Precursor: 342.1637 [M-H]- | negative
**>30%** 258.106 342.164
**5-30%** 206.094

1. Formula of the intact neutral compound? C16H23F2N3O3
2. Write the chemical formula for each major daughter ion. 258.106 C11H14F2N3O2-, 206.094 C10H12N3O2-
3. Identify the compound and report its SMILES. Cc1nn(C)cc1C1OCCC1NC(=O)C(F)(F)C1(O)CCCC1
4. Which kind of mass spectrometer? Bruker timsTOF Pro 2
5. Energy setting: 20 eV
6. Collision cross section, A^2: 181.0
